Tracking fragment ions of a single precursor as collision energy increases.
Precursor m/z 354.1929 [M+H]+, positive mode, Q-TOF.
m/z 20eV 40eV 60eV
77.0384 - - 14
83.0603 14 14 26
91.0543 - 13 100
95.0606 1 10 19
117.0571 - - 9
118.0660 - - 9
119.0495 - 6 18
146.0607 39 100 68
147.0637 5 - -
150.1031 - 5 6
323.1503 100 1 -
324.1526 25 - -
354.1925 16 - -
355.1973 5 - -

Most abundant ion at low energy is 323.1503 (C18H19N4O2+); at high energy it is 91.0543 (C7H7+).
- Exercise: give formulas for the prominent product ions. 323.1503 C18H19N4O2+; 146.0607 C9H8NO+; 119.0495 C8H7O+; 95.0606 C5H7N2+; 91.0543 C7H7+; 83.0603 C4H7N2+; 77.0384 C6H5+
- What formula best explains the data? C19H23N5O2
- Compound: 2-methoxy-5-({[(2R,3R)-1-methyl-2-(1-methyl-1H-imidazol-2-yl)-6-oxopiperidin-3-yl]amino}methyl)benzonitrile
- Structure, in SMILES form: C(#N)c1cc(CNC2CCC(=O)N(C)C2c2nccn2C)ccc1OC
